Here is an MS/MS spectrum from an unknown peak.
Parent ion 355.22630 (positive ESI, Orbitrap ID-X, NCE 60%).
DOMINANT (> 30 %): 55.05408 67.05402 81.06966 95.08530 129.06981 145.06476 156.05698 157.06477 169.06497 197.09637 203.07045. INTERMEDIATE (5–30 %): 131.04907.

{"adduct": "[M+H-2H2O]+", "neutral_mass": "390.2406", "precursor_ion": "C23H31O3+", "fragments": "145.06476 C10H9O+, 95.08530 C7H11+, 67.05402 C5H7+", "formula": "C23H34O5", "rdbe": "7", "class": "Benzenoids > Benzene and substituted derivatives > Phenoxyacetic acid derivatives", "groups": "carboxylic acid, alcohol, benzene ring", "smiles": "C12Cc3cccc(OCC(=O)O)c3CC1CC(O)C2CCC(O)CCCCC", "name": "Treprostinil"}
